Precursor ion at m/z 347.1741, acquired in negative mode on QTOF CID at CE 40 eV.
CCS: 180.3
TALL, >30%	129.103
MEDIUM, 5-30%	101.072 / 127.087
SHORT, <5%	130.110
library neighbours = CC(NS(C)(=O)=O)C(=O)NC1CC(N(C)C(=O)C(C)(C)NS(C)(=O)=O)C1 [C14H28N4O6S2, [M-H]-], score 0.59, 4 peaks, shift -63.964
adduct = [M-H]-
neutral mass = 348.1831
formula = C14H28N4O4S
smiles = CCNC(=O)CN(CC)C(=O)NCC1CCN(S(C)(=O)=O)CC1
